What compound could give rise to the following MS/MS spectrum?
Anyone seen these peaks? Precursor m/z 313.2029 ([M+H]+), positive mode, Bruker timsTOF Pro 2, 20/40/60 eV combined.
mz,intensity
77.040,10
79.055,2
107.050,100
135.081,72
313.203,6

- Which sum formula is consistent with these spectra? C18H24N4O
- 2D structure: N1(c2ccc(C)nn2)CCN(Cc2ccc(OCC)cc2)CC1
